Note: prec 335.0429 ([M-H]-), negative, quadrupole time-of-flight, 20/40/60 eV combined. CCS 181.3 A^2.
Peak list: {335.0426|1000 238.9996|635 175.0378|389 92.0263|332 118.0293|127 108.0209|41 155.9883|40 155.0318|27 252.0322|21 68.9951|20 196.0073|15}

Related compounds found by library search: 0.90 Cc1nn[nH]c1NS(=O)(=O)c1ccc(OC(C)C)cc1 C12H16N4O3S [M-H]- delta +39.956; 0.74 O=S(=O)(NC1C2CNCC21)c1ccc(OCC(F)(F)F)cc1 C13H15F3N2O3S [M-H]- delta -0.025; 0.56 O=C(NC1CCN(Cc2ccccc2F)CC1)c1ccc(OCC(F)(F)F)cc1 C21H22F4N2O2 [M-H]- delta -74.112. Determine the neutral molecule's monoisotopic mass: 336.0504. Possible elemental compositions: C11H11F3N4O3S (-0.7 ppm), C8H12F4N4O4S (-4.1 ppm), C18H15Cl2FO (+5.3 ppm), C9H17FO10S (-7.3 ppm); 110 CHNOPSFCl formulas within 10 ppm. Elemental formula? C11H11F3N4O3S. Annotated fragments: 238.9996 C8H6F3O3S-, 175.0378 C8H6F3O-. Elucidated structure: Cc1nn[nH]c1NS(=O)(=O)c1ccc(OCC(F)(F)F)cc1. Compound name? N-(4-methyl-1H-1,2,3-triazol-5-yl)-4-(2,2,2-trifluoroethoxy)benzene-1-sulfonamide.
